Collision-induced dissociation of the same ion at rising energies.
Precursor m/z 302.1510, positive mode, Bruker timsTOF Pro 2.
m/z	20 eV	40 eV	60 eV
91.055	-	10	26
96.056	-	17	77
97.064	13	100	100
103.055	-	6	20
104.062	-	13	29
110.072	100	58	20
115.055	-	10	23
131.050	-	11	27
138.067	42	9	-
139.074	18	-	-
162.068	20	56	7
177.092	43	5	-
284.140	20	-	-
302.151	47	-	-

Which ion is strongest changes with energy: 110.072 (C5H8N3+) at the low end, 97.064 (C6H9O+) at the high end.
1. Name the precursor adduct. [M+H]+
2. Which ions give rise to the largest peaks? 284.140 C16H18N3O2+, 177.092 C11H13O2+, 139.074 C8H11O2+, 138.067 C6H8N3O+, 131.050 C9H7O+, 115.055 C9H7+, 110.072 C5H8N3+, 104.062 C8H8+
3. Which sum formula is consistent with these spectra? C16H19N3O3
4. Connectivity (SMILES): C=CCc1ccc(OCC(=O)Nc2ccn(C)n2)c(OC)c1
